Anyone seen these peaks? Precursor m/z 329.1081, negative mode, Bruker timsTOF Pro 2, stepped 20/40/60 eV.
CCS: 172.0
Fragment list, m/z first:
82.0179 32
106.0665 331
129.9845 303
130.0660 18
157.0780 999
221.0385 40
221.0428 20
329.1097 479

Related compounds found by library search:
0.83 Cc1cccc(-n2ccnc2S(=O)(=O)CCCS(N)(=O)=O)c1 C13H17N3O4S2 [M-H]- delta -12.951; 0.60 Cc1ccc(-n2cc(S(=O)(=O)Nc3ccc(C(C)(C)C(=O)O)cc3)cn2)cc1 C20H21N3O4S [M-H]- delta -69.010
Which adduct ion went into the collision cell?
[M-H]-
Give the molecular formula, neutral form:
C16H18N4O2S
Annotate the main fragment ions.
221.0385 C10H9N2O2S-, 157.0780 C10H9N2-, 129.9845 C3H2N2O2S-
Annotated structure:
Cc1cccc(-n2ccnc2S(=O)(=O)CCCc2cn[nH]c2)c1
